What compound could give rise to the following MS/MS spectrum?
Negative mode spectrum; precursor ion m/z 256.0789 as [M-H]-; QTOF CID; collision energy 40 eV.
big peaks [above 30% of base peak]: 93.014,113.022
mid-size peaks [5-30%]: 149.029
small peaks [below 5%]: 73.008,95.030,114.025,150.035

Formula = C12H13F2NO3
Smiles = CCCN(CC(=O)O)C(=O)c1cccc(F)c1F
Name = 2-[1-(2,3-difluorophenyl)-N-propylformamido]acetic acid
